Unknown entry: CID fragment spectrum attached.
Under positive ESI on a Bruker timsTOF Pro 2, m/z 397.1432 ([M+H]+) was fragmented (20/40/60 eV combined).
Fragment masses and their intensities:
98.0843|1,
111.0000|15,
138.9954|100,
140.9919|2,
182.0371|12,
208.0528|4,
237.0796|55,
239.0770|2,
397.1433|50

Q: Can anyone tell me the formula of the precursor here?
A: C21H22ClN4O2+
Q: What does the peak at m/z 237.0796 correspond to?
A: C12H14ClN2O+
Q: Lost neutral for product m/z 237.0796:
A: C9H8N2O
Q: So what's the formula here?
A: C21H21ClN4O2
Q: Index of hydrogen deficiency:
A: 13
Q: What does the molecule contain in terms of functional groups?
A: amide; tertiary amine; benzene ring; piperazine; pyrimidine; aryl chloride
Q: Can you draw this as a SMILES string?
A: c1(Cl)ccc(C(=O)N2CCN(Cc3nc4ccccc4c(=O)n3C)CC2)cc1
Q: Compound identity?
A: 2-{[4-(4-chlorobenzoyl)piperazin-1-yl]methyl}-3-methyl-3,4-dihydroquinazolin-4-one
